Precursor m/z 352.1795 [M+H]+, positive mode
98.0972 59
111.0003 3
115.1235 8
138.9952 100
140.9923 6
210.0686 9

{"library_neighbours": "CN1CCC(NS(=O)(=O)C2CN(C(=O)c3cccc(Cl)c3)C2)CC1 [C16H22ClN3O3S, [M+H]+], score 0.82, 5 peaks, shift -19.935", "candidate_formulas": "C18H26ClN3O2 (+2.5 ppm), C13H27Cl2N7 (+4.9 ppm), C16H25ClF3N3 (+9.4 ppm); 41 CHNOPSFCl formulas within 10 ppm", "formula": "C18H26ClN3O2", "smiles": "c1cccc(C(=O)NC(C(=O)N2CCC(CN)CC2)C(C)C)c1Cl", "instrument": "Bruker timsTOF Pro 2", "collision_energy": "40 eV", "ccs": "183.4"}
